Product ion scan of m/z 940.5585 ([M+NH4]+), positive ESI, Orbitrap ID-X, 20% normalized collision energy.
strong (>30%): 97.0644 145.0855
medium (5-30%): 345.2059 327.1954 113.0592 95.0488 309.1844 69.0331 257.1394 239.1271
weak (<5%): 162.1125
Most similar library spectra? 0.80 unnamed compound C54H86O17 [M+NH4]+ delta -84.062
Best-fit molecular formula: C49H78O16
Chemical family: Lipids and lipid-like molecules / Steroids and steroid derivatives
Natural-product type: Terpenoids > Steroids
functional_groups: ester; ketone; alcohol; methoxy; steroid-type tetracycle
Structure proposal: COC1CC(OC2C(C)OC(OC3C(C)OC(OC4CCC5(C)C(=CCC6(O)C5CC(OC(=O)C=C(C)C(C)C)C5(C)C(O)(C(C)=O)CCC65O)C4)CC3OC)CC2OC)OC(C)C1O
Identified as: Qingyangshengenin B
Typical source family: Apocynaceae
